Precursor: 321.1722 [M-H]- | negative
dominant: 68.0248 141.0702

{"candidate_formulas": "C19H22N4O (+0.4 ppm), C15H27FO6 (+1.0 ppm), C19H30S2 (+1.8 ppm), C16H23FN4O2 (-3.2 ppm), C18H26O5 (+4.5 ppm); 12 CHNOPSFCl formulas within 5 ppm", "formula": "C19H22N4O", "fragments": "68.0248 C2H2N3-", "smiles": "CC(C)C(Cn1ccnn1)NC(=O)Cc1cccc2ccccc12", "instrument": "Orbitrap ID-X", "collision_energy": "30% (normalized)"}
